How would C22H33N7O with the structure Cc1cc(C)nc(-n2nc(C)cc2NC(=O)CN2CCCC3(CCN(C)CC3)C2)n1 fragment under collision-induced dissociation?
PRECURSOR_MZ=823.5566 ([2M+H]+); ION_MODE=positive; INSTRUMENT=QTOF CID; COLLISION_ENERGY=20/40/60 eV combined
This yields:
# m/z|Height|label
412.2820|100|C22H34N7O+
181.1702|12|C11H21N2+
